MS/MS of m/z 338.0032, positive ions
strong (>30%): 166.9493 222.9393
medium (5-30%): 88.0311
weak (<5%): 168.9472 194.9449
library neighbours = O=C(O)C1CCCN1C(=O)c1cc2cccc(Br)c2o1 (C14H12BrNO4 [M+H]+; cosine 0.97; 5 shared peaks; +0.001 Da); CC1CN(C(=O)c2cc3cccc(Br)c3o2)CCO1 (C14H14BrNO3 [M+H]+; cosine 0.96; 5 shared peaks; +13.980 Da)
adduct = [M+H]+
formula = C14H12BrNO4
fragments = 222.9393 C9H4BrO2+, 166.9493 C7H4Br+, 88.0311 C7H4+
smiles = O=C(O)C1CCN(C(=O)c2cc3cccc(Br)c3o2)C1
instrument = Bruker timsTOF Pro 2
collision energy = 60 eV
ccs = 232.7
